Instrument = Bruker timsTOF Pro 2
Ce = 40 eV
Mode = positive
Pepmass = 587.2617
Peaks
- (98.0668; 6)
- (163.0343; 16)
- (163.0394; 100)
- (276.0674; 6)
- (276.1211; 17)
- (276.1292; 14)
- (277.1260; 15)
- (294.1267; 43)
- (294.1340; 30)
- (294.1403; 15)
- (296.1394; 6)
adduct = [2M+H]+
formula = C15H19NO5
smiles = Cc1c(C(=O)O)cccc1C(=O)NCC1(CO)CCOC1
